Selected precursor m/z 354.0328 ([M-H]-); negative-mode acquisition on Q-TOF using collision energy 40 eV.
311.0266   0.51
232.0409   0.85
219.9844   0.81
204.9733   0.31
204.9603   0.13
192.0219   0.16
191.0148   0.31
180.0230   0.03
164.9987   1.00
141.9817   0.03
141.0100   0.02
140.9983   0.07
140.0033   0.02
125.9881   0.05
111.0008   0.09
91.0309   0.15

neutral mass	355.0394
candidate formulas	C13H12ClFN5O2P (-0.1 ppm), C15H9F4N3OS (-0.5 ppm), C14H14ClN3O4S (+2.0 ppm), C12H13N5O4S2 (-2.3 ppm); 133 CHNOPSFCl formulas within 10 ppm
formula	C14H14ClN3O4S
fragments	311.0266 C13H12ClN2O3S-, 219.9844 C7H7ClNO3S-, 204.9733 C7H6ClO3S-, 111.0008 C6H4Cl-
groups	methoxy; aniline nitrogen; sulfonamide; urea; benzene ring; aryl chloride
smiles	O=S(=O)(Nc1cccc(NC(N)=O)c1)c1ccc(OC)c(Cl)c1
name	[3-(3-chloro-4-methoxybenzenesulfonamido)phenyl]urea
